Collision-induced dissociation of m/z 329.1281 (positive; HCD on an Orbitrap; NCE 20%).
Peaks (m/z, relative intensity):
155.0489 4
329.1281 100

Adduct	[M+H]+
Candidate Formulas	C11H14F2N8O2 (+0.1 ppm), C21H16N2O2 (-1.1 ppm), C12H22ClFN2O5 (+2.1 ppm), C11H22FN2O6P (+2.7 ppm), C15H21ClF4O (-2.7 ppm); 32 CHNOPSFCl formulas within 5 ppm
Formula	C21H16N2O2
Fragments	155.0489 C11H7O+
Rdbe	15
Smiles	O=C(NCc1cncc(-c2ccco2)c1)c1cccc2ccccc12
